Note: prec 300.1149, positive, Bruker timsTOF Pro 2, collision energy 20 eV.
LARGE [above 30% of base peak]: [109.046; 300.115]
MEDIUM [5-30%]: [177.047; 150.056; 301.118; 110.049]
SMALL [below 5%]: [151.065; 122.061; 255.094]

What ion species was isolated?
[M+H]+
Monoisotopic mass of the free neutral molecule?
299.1070
Precursor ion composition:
C16H15FN3O2+
Give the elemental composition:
C16H14FN3O2
Unsaturation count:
11
Canonical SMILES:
c1(Cc2ccccc2F)noc(-c2noc3c2CCCC3)n1
State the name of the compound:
3-{3-[(2-fluorophenyl)methyl]-1,2,4-oxadiazol-5-yl}-4,5,6,7-tetrahydro-1,2-benzoxazole
